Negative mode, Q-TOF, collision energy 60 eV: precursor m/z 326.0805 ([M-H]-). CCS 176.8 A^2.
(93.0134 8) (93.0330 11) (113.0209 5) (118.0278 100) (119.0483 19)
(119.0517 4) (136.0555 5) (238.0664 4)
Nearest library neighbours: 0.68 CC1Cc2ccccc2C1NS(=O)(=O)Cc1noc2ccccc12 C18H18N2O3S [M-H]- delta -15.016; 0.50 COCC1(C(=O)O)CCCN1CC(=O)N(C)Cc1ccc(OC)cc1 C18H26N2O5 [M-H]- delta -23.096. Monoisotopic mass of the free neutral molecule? 327.0882. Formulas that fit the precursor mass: C14H10FN7O2 (-0.7 ppm), C16H13F4NO2 (-1.4 ppm), C12H19ClFNO6 (-2.2 ppm), C21H13NO3 (-5.4 ppm), C8H15ClFN7O4 (+6.0 ppm); 68 CHNOPSFCl formulas within 10 ppm. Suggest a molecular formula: C16H13F4NO2. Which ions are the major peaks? 238.0664 C15H9FNO-, 136.0555 C8H7FN-, 113.0209 C6H3F2-, 93.0330 C6H5O-, 93.0134 C6H2F-. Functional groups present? amide; benzene ring; aryl fluoride. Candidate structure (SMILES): CC(NC(=O)c1ccccc1OC(F)F)c1ccc(F)cc1F.
